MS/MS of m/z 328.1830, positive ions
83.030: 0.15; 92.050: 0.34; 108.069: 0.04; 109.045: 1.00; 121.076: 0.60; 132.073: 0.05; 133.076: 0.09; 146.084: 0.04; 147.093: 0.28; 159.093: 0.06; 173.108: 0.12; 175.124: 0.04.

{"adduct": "[M+H]+", "formula": "C19H22FN3O", "fragments": "175.124 C11H15N2+; 146.084 C9H10N2+; 133.076 C8H9N2+; 121.076 C7H9N2+; 109.045 C7H6F+; 108.069 C6H8N2+", "rdbe": "10", "name": "N-[(4-fluorophenyl)methyl]-1-(6-methylpyridin-2-yl)piperidine-4-carboxamide", "smiles": "Cc1cccc(N2CCC(C(=O)NCc3ccc(F)cc3)CC2)n1", "instrument": "Bruker timsTOF Pro 2", "collision_energy": "60 eV", "ccs": "172.7"}
